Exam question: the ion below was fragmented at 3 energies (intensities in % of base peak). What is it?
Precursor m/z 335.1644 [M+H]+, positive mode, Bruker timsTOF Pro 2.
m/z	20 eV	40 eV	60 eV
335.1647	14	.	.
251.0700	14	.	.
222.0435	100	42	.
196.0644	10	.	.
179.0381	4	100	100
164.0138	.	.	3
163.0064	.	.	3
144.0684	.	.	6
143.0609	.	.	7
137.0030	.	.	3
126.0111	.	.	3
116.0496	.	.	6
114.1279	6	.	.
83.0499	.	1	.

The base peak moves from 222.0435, C10H9ClN3O+, at the lowest energy to 179.0381, C9H8ClN2+, at the highest.
- Determine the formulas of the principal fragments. 251.0700 C11H12ClN4O+, 222.0435 C10H9ClN3O+, 196.0644 C9H11ClN3+, 179.0381 C9H8ClN2+
- Composition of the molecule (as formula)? C17H23ClN4O
- Which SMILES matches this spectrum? n1(C)c(CNC(=O)N2CC(C)(C)C2(C)C)nc2cccc(Cl)c21
